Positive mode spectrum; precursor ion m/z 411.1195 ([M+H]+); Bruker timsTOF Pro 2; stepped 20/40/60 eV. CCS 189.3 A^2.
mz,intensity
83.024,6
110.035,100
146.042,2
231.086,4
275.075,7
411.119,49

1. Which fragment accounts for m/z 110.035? C4H4N3O+
2. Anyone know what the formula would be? C17H14F4N6O2
3. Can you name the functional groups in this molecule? amide, benzene ring, pyrrolidine, trifluoromethyl, aryl fluoride
4. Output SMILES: Cn1cnc(C(=O)N2CCC(c3nc(-c4cccc(F)c4)no3)(C(F)(F)F)C2)n1
